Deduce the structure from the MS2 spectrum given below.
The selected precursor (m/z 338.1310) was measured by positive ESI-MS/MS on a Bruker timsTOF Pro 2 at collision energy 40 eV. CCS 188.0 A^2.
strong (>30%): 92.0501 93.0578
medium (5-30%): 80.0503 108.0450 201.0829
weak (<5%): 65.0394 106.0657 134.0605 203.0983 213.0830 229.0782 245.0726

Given [M+H]+, one obtains M = 338.1310 - 1.0073 = 337.1237 Da.
60 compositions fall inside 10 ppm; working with C19H16FN3O2 (+3.2 ppm; RDBE 13).
Breaking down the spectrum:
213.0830 C13H10FN2+, loss of C6H7NO2
201.0829 C12H10FN2+, loss of C7H7NO2
134.0605 C8H8NO+, loss of C11H9FN2O
93.0578 C6H7N+, loss of C13H10FN2O2
Annotated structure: 3-cyclopropyl-N-(4-fluorophenyl)-N-[(pyridin-3-yl)methyl]-1,2-oxazole-5-carboxamide (C19H16FN3O2), c1(N(Cc2cccnc2)C(=O)c2cc(C3CC3)no2)ccc(F)cc1
